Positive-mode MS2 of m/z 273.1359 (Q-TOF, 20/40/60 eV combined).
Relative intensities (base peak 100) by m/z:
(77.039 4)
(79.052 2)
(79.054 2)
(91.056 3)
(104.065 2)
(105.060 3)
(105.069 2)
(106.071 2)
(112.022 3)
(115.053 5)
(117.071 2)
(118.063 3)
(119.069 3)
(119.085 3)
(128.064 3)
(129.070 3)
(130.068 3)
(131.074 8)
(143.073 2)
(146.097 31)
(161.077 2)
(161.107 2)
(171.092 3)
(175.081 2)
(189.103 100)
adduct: [M+H]+
diagnostic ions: 91.056 = benzyl/tropylium, 77.039 = phenyl
formula: C14H16N4O2
smiles: Cc1noc(C(C)Nc2ccc3c(c2)C(=O)NCC3)n1
name: 7-{[1-(3-methyl-1,2,4-oxadiazol-5-yl)ethyl]amino}-1,2,3,4-tetrahydroisoquinolin-1-one
